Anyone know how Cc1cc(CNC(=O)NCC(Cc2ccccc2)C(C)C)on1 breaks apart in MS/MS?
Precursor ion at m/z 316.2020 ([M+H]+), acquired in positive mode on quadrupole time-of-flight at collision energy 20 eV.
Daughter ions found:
# BIG PEAKS, over 30%
316.203,178.160
# MID-SIZE PEAKS, 5 to 30%
113.071,105.071,96.045,91.055,72.045,156.077
# SMALL PEAKS, up to 5%
119.086
Ion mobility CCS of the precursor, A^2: 173.8
